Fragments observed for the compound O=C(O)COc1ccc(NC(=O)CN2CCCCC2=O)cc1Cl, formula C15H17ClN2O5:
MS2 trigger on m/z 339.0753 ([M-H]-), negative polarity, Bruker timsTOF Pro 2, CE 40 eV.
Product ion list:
>30%	281.070 [C13H14ClN2O3-]
5-30%	140.999 / 182.001 [C8H5ClNO2-]
<5%	142.007 [C6H5ClNO-] / 146.025 [C8H4NO2-] / 245.093 [C13H13N2O3-]
Ion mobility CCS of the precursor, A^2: 171.6
